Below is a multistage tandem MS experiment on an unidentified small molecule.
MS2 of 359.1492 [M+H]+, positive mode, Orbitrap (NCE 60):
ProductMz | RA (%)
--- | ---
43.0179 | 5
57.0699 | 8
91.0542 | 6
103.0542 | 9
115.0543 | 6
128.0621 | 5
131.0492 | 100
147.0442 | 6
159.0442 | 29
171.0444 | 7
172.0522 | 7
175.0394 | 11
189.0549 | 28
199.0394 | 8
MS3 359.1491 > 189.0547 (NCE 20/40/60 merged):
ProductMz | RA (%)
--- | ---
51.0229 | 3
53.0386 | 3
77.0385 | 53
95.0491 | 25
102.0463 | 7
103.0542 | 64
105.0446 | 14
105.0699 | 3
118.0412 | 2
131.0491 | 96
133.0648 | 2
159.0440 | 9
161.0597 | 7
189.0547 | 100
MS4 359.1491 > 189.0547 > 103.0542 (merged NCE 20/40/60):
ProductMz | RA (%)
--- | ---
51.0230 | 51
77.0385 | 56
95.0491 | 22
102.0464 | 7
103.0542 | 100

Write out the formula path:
C20H23O6+ -(C9H14O3)-> C11H9O3+ -(C3H2O3)-> C8H7+
FORMULA	C20H22O6
SMILES	C=C1COC(c2c(OC)ccc3ccc(=O)oc23)C1OC(=O)CC(C)C
